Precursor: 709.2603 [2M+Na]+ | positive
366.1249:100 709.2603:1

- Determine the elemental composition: C18H21N3O2S
- Peak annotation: 366.1249 C18H21N3NaO2S+
- MS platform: Bruker timsTOF Pro 2
- Energy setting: 20 eV
- CCS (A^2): 252.5
